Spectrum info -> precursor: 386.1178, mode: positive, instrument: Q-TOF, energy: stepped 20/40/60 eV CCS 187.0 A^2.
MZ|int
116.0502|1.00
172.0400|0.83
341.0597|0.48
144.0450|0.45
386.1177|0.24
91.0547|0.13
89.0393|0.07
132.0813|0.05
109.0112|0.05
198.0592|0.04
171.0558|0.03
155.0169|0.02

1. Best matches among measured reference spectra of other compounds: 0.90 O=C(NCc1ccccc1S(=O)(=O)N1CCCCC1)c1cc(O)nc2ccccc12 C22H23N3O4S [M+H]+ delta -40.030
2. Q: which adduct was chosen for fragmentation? [M+H]+
3. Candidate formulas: C13H18F3N3O7 (+2.2 ppm), C19H19N3O4S (+2.3 ppm), C11H15F4N7O4 (-4.3 ppm), C13H24ClN3O6S (+8.0 ppm), C12H24N3O7PS (+8.5 ppm); 133 CHNOPSFCl formulas within 10 ppm
4. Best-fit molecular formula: C19H19N3O4S
5. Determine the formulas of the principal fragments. 341.0597 C17H13N2O4S+; 172.0400 C10H6NO2+; 144.0450 C9H6NO+; 116.0502 C8H6N+; 91.0547 C7H7+
6. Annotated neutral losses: C2H7N (dimethylamine or ethylamine) to 341.0597
7. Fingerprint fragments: 91.0547 = benzyl/tropylium
8. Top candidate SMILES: CN(C)S(=O)(=O)c1ccccc1CNC(=O)c1cc(O)nc2ccccc12
